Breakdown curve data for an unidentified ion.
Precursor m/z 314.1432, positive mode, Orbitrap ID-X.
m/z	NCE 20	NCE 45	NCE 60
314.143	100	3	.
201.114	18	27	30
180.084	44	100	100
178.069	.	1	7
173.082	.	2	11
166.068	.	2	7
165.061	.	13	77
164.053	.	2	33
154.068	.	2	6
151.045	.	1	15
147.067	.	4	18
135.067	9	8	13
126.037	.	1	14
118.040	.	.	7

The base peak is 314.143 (C16H20N5S+) when the collision energy is low and 180.084 (C10H14NS+) when it is high.
Adduct: [M+H]+
Fragments: 201.114 C11H13N4+, 180.084 C10H14NS+, 173.082 C9H9N4+, 165.061 C9H11NS+, 164.053 C9H10NS+, 151.045 C8H9NS+, 147.067 C7H7N4+, 135.067 C6H7N4+
Formula: C16H19N5S
Smiles: CCc1csc(C2CCCN(c3ncnc4[nH]ccc34)C2)n1
